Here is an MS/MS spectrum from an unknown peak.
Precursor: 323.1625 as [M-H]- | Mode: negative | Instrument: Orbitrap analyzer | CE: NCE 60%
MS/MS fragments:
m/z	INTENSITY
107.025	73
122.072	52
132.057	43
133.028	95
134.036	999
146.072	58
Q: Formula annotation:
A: C17H20N6O
Q: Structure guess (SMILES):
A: CCc1cc(N2CCC(n3c(=O)[nH]c4cccnc43)CC2)ncn1
